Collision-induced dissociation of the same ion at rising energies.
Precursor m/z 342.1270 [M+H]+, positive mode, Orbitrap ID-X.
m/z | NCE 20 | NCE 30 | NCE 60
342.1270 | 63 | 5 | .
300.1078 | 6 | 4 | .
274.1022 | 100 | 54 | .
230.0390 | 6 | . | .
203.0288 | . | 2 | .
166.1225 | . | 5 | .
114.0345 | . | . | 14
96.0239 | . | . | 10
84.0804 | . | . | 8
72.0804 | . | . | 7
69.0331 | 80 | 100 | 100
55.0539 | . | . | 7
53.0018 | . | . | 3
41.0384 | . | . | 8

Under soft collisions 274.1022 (C11H17FN3O2S+) leads; under hard collisions 69.0331 (C4H5O+) leads.
Which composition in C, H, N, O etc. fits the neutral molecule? C15H20FN3O3S
Molecular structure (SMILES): CC1(C)CN(C(=O)C2CC2)CCN1S(=O)(=O)c1cncc(F)c1
